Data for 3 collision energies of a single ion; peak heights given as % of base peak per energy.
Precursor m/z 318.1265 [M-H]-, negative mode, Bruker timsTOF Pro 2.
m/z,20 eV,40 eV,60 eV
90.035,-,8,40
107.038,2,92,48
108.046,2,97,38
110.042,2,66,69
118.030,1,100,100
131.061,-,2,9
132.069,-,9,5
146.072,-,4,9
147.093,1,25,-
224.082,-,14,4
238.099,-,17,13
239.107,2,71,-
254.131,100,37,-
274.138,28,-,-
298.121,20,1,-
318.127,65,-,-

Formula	C16H18FN3O3
Smiles	Cc1nn(C)c(C)c1C(C)C(=O)Nc1cc(C(=O)O)ccc1F
